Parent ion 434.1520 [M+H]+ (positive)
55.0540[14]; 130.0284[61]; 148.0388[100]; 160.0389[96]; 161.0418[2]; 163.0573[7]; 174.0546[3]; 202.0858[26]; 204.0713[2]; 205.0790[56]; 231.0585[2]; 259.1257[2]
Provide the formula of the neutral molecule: C24H23N3O3S
Precursor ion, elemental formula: C24H24N3O3S+
If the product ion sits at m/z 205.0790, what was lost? C13H11NO3
Can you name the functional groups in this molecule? amide; imide; benzene ring; thiazole
Which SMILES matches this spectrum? C(=O)(Nc1nc(-c2ccc(C)cc2)c(C)s1)C(C(C)C)N1C(=O)c2ccccc2C1=O
Which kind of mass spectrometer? Orbitrap ID-X
CE: NCE 60
